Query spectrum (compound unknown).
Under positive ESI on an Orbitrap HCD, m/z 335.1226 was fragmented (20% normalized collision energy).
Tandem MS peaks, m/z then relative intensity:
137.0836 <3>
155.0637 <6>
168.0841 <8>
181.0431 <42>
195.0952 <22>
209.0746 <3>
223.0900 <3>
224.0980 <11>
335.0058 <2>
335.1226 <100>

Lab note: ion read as [M+H]+, so M = 335.1226 - 1.0073 = 334.1153 Da.
Taking C17H19FN2O2S from the 37 candidates at 5 ppm (+0.6 ppm error, RDBE 9).
Peak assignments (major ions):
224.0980 C11H16N2OS+, loss of C6H4FO
195.0952 C10H15N2S+, loss of C7H5FO2
181.0431 C8H9N2OS+, loss of C9H11FO
155.0637 C7H11N2S+, loss of C10H9FO2
Spectrum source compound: CCC(Oc1ccc(F)cc1)C(=O)Nc1nc2c(s1)CCCC2, C17H19FN2O2S.
